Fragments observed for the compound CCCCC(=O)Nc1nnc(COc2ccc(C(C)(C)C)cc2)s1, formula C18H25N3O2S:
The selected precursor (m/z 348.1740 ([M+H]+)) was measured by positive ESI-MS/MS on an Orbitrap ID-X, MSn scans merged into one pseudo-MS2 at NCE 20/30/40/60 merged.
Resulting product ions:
43.029, 41 | 47.990, 3 | 57.070, 20 C4H9+ | 57.987, 3 | 58.995, 74 | 59.990, 98 | 75.001, 14 | 85.065, 7 C5H9O+ | 114.012, 100 C3H4N3S+ | 115.020, 93 C3H5N3S+ | 170.075, 19 C7H12N3S+ | 198.069, 36 C8H12N3OS+ | 199.077, 3 C8H13N3OS+ | 208.054, 6 C9H10N3OS+ | 264.116, 82 C13H18N3OS+ | 292.112, 3 C14H18N3O2S+ | 348.174, 48 C18H26N3O2S+
